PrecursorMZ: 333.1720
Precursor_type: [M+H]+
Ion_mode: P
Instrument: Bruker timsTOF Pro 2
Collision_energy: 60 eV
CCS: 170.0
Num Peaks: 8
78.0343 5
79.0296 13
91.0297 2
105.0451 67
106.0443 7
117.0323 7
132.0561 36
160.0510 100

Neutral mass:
332.1637
Which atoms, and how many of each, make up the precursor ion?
C20H21N4O+
Key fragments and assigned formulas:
160.0510 C8H6N3O+, 132.0561 C7H6N3+, 78.0343 C5H4N+
Write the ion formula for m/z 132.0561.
C7H6N3+
Product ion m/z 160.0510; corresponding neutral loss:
C12H15N
Assigned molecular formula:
C20H20N4O
rdbe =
13
Annotated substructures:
amide, benzene ring, pyrazole, pyrimidine
What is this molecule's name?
N-({2',3'-dihydrospiro[cyclopropane-1,1'-inden]-3-yl}methyl)-2-methylpyrazolo[1,5-a]pyrimidine-3-carboxamide
SMILES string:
Cc1nn2cccnc2c1C(=O)NCC1CC12CCc1ccccc12
